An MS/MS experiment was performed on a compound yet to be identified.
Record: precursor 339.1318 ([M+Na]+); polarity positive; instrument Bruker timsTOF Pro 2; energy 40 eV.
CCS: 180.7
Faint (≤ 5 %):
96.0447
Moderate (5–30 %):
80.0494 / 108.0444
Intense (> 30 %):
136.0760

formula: C17H20N2O4
smiles: O=C(OCCCn1ccccc1=O)c1noc2c1CCCCC2
name: 3-(2-oxo-1,2-dihydropyridin-1-yl)propyl 4H,5H,6H,7H,8H-cyclohepta[d][1,2]oxazole-3-carboxylate
